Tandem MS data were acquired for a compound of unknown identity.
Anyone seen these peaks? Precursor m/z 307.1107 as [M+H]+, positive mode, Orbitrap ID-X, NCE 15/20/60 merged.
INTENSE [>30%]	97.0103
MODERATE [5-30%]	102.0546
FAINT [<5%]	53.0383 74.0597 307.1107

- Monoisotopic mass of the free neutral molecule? 306.1038
- Proposed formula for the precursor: C15H19N2O3S+
- Identify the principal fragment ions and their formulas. 102.0546 C4H8NO2+, 97.0103 C5H5S+, 74.0597 C3H8NO+
- Any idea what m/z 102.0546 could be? C4H8NO2+
- What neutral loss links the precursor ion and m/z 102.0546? C11H11NOS
- Neutral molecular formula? C15H18N2O3S
- Unsaturation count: 8
- Structural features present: amide, methoxy, thiophene
- SMILES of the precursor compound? c1cscc1CN(CCOC)C(=O)c1cc(C2CC2)on1
